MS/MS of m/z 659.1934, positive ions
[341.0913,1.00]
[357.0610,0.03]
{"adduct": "[2M+Na]+", "formula": "C16H15FN2O4", "fragments": "341.0913 C16H15FN2NaO4+", "instrument": "Bruker timsTOF Pro 2", "collision_energy": "20 eV", "ccs": "235.8"}
